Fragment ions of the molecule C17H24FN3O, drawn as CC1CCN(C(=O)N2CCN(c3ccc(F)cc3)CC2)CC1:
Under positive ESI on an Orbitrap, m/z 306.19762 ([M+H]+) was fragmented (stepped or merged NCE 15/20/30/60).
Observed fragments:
DOMINANT (over 30%):
55.05393, 126.09077, 306.19748
INTERMEDIATE (5 to 30%):
83.08510, 84.08032
MINOR (up to 5%):
69.06948, 97.06434, 98.09600, 207.09261
